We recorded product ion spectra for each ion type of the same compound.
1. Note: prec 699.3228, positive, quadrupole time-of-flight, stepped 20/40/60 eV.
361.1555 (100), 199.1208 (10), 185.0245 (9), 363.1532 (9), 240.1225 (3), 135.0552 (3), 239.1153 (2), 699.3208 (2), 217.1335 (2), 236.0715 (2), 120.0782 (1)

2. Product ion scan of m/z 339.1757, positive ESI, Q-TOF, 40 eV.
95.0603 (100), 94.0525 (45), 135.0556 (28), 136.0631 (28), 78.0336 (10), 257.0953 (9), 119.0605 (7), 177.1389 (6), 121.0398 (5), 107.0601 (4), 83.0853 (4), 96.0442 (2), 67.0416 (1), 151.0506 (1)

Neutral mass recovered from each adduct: 338.1668 from 699.3228 as [2M+Na]+, 338.1684 from 339.1757 as [M+H]+.
So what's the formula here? C17H26N2O3S. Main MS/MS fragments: from the [2M+Na]+ precursor, 361.1555 C17H26N2NaO3S+, 199.1208 C11H16N2Na+, 185.0245 C6H10NaO3S+. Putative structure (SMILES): CC(C)CS(=O)(=O)CC(=O)n1ccccc1=NC1CCCCC1.
